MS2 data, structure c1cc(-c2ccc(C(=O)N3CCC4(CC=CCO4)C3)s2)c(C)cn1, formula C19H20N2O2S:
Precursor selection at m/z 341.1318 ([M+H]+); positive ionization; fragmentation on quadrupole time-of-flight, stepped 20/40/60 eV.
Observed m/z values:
peak_mz|RA|label
341.134|100|C19H21N2O2S+
287.087|91|C15H15N2O2S+
231.060|40|C12H11N2OS+
175.046|23|C10H9NS+
176.053|10|C10H10NS+
118.066|8|C8H8N+
174.038|3|C10H8NS+
130.066|2|C9H8N+
Collision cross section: 190.9
